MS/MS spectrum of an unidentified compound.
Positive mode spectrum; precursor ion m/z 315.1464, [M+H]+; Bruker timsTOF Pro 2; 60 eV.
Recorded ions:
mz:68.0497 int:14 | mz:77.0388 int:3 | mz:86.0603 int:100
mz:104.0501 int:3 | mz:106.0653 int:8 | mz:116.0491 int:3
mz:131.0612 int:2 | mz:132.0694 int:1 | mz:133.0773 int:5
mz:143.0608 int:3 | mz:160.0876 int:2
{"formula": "C16H18N4O3", "smiles": "CC(=O)N1CC(O)CC1C(=O)Nc1cnn(-c2ccccc2)c1"}
